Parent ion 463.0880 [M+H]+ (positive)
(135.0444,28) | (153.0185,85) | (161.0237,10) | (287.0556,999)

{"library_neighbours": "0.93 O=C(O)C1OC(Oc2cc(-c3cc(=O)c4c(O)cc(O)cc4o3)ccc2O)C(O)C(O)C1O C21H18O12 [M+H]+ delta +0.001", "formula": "C21H18O12", "fragments": "287.0556 C15H11O6+; 153.0185 C7H5O4+", "np_class": "Shikimates and Phenylpropanoids > Flavonoids > Flavones", "groups": "carboxylic acid, phenol, alcohol, glycoside, benzene ring", "smiles": "O=C(O)C1OC(Oc2cc(O)c3c(=O)cc(-c4ccc(O)c(O)c4)oc3c2)C(O)C(O)C1O", "name": "Luteolin-7-glucuronide", "reported_from": "Cynara cardunculus, Sonchus arvensis, among others", "instrument": "Orbitrap ID-X", "collision_energy": "NCE 60%"}
